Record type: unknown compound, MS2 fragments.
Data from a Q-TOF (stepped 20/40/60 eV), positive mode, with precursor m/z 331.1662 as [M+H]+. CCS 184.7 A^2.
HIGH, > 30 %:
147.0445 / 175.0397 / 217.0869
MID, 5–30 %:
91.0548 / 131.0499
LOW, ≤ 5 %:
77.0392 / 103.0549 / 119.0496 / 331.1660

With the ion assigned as [M+H]+, the free molecule has mass 331.1662 - 1.0073 = 330.1589.
Mass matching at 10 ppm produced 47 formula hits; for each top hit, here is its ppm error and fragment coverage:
C11H22N8O2S +0.8 ppm, 100%
C18H22N2O4 +2.9 ppm, 100%
C16H24F2N2OS +3.6 ppm, 87%
C13H23ClN6O2 +5.5 ppm, 84%
C13H20F2N6O2 -8.0 ppm, 100%
Result: C18H22N2O4 (+2.9 ppm, RDBE 9). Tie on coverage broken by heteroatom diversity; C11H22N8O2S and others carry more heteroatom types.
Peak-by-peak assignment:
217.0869 C13H13O3+, loss of C5H10N2O
175.0397 C10H7O3+, loss of C8H16N2O
147.0445 C9H7O2+, loss of C9H16N2O2; coumaroyl acylium
131.0499 C9H7O+, loss of C9H16N2O3
103.0549 C8H7+, loss of C10H16N2O4
91.0548 C7H7+, loss of C11H16N2O4; benzyl/tropylium
The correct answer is 1-(7-propoxy-2H-chromene-3-carbonyl)pyrrolidine-3-carboxamide, C18H22N2O4, SMILES CCCOc1ccc2c(c1)OCC(C(=O)N1CCC(C(N)=O)C1)=C2.
